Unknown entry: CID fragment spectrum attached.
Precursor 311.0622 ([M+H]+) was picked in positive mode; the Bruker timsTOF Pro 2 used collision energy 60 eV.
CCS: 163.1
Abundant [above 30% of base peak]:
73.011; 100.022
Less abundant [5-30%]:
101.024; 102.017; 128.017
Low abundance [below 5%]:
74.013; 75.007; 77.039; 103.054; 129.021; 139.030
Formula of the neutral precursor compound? C14H15ClN2O2S. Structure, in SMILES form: Cc1csc(=O)n1CC(=O)NCCc1cccc(Cl)c1. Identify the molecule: N-[2-(3-chlorophenyl)ethyl]-2-(4-methyl-2-oxo-2,3-dihydro-1,3-thiazol-3-yl)acetamide.
